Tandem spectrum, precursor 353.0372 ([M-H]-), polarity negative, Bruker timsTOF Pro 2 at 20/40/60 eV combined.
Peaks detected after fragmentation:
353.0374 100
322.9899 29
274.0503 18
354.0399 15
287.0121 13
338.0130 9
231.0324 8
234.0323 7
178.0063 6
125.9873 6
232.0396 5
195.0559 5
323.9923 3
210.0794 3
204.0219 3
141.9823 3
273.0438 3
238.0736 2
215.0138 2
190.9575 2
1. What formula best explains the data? C15H15ClN2O4S
2. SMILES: COc1cc(S(=O)(=O)Nc2ccc(NC(C)=O)cc2)ccc1Cl
